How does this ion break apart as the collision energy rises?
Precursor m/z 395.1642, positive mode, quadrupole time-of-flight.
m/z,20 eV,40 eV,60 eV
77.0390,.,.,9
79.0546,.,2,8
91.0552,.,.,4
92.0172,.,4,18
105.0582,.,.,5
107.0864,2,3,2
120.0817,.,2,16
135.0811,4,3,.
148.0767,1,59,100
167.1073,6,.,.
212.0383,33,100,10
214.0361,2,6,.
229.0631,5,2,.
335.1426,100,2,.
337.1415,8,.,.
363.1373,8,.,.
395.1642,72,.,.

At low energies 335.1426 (C17H23N2O3S+) dominates the spectrum; 148.0767 (C9H10NO+) does so at high energies.
ADDUCT: [M+H]+
FORMULA: C19H26N2O5S
SMILES: COC(=O)C1CC2CCCCC2N1C(=O)c1ccc(S(=O)(=O)N(C)C)cc1
